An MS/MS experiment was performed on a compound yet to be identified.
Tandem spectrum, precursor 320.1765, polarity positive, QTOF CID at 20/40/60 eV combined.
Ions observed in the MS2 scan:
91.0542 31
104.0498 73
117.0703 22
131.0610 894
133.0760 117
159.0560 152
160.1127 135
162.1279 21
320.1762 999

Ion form [M+H]+; neutral M computed as 320.1765 - 1.0073 = 319.1692.
Got 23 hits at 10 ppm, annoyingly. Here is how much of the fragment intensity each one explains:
C17H22FN3O2 -1.2 ppm, 92%
C20H21N3O +2.4 ppm, 92%
C17H25N3OS -8.2 ppm, 92%
Tied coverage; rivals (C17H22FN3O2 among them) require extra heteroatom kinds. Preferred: C20H21N3O, +2.4 ppm, RDBE 12.
Annotated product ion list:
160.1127 C11H14N+, loss of C9H8N2O
159.0560 C9H7N2O+, loss of C11H15N
133.0760 C8H9N2+, loss of C12H13NO
131.0610 C8H7N2+, loss of C12H15NO
104.0498 C7H6N+, loss of C13H16N2O
91.0542 C7H7+, loss of C13H15N3O; benzyl/tropylium
Q: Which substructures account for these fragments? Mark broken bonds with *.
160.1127 *N1CC(c2ccccc2)CC1C
159.0560 *C(=O)Cc1c[nH]c2ncccc12
133.0760 *Cc1c[nH]c2ncccc12
131.0610 *Cc1c[nH]c2ncccc12
Answer: C20H21N3O, CC1CC(c2ccccc2)CN1C(=O)Cc1c[nH]c2ncccc12
A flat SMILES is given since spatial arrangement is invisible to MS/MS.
